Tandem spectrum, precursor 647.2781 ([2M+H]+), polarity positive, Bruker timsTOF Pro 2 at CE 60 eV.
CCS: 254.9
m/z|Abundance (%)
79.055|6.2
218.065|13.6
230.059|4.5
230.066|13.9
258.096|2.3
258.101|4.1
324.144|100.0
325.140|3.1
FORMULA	C15H16F3N5
RDBE	9
SMILES	Cc1cc(N2CC3C4CCC(C4)C32)n2nc(C(F)(F)F)nc2n1
